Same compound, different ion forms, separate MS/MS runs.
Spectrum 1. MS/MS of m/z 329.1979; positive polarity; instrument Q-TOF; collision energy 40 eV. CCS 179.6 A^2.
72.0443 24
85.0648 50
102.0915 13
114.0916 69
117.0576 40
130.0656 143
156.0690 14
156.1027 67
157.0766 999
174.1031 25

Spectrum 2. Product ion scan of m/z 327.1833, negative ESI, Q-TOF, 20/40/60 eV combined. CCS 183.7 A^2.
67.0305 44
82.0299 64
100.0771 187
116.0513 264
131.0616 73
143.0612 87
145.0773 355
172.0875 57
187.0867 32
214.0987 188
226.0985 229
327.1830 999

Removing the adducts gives 328.1906 from 329.1979 as [M+H]+, 328.1906 from 327.1833 as [M-H]-.
Best-fit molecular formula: C18H24N4O2
Fragment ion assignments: from the [M+H]+ precursor, 157.0766 C10H9N2+; 156.1027 C8H14NO2+; 130.0656 C9H8N+; 114.0916 C6H12NO+; 85.0648 C5H9O+
Inferred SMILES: CC(C)(C)C(=O)NCCC(=O)NCc1ccccc1-n1cccn1
